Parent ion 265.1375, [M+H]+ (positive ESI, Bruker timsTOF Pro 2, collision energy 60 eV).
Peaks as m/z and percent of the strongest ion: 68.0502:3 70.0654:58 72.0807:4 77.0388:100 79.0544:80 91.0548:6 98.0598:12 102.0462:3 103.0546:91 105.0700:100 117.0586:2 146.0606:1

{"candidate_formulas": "C14H20N2OS (+2.2 ppm), C9H15F3N6 (-3.1 ppm), C12H22FO3P (+4.4 ppm), C10H20N2O6 (-7.2 ppm), C6H16F4N6O (-7.4 ppm); 16 CHNOPSFCl formulas within 10 ppm", "formula": "C14H20N2OS", "fragments": "105.0700 C8H9+; 103.0546 C8H7+; 79.0544 C6H7+; 77.0388 C6H5+; 70.0654 C4H8N+", "smiles": "CSCc1cccc(CNC(=O)N2CCCC2)c1", "name": "N-({3-[(methylsulfanyl)methyl]phenyl}methyl)pyrrolidine-1-carboxamide"}
